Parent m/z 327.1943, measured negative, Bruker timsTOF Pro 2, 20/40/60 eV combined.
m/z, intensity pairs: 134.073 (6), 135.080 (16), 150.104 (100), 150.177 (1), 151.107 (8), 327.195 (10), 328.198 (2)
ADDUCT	[M-H]-
NEUTRAL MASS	328.2012
PRECURSOR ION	C17H23N6O-
FORMULA	C17H24N6O
SMILES	CN(C)c1ncccc1CNC(=O)Nc1cnc(C(C)(C)C)nc1
